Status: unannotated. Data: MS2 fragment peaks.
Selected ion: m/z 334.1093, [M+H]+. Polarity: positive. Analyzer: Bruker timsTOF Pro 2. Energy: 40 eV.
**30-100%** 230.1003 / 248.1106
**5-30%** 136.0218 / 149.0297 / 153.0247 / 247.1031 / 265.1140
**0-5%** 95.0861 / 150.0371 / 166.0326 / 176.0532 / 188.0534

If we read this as [M+H]+, the neutral should be 334.1093 - 1.0073 = 333.1020 Da.
Taking C15H18F3NO2S from the 68 candidates at 10 ppm (+3.0 ppm error, RDBE 6).
The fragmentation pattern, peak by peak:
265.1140 C14H19NO2S+, loss of CF3
248.1106 C14H18NOS+, loss of CHF3O
230.1003 C14H16NS+, loss of CH3F3O2
153.0247 C7H7NOS+, loss of C8H12F3O
136.0218 C7H6NS+, loss of C8H13F3O2
For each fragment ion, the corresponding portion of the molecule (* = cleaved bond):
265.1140 *S(=O)c1ccccc1N1CC2CCC(O)CC2C1
248.1106 *C1CCC2CN(c3ccccc3S(*)=O)CC2C1
Output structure O=S(c1ccccc1N1CC2CCC(O)CC2C1)C(F)(F)F, formula C15H18F3NO2S.
Note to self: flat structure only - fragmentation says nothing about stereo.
